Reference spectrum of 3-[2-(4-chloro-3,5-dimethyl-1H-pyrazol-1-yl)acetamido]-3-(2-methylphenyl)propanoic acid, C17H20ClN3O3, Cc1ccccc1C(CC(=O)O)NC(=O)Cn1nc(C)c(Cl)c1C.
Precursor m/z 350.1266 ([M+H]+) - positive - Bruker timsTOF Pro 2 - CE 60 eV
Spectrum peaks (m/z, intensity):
77.039 / 0.37; 91.055 / 0.50; 93.070 / 1.00; 115.055 / 0.07; 116.027 / 0.05;
117.071 / 0.05; 121.065 / 0.34; 143.038 / 0.51
CCS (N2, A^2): 185.7
